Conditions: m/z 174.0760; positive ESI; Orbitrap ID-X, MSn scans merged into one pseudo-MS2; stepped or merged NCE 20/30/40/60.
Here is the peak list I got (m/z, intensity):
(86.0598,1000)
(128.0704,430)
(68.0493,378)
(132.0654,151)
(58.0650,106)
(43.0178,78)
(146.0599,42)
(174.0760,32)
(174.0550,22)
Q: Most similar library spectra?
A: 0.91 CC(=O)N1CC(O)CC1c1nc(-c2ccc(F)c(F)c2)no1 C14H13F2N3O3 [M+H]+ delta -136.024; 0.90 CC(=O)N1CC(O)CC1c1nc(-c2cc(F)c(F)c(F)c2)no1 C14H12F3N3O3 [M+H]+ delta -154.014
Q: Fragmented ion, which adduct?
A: [M+H]+
Q: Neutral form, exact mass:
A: 173.0688
Q: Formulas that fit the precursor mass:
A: C7H11NO4 (-0.5 ppm)
Q: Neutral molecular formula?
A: C7H11NO4
Q: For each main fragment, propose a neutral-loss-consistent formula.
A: 132.0654 C5H10NO3+; 128.0704 C6H10NO2+; 86.0598 C4H8NO+; 68.0493 C4H6N+; 58.0650 C3H8N+
Q: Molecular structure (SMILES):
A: CC(=O)N1CC(O)CC1C(=O)O
Q: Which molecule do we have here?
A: (2R,4S)-1-acetyl-4-hydroxypyrrolidine-2-carboxylic acid
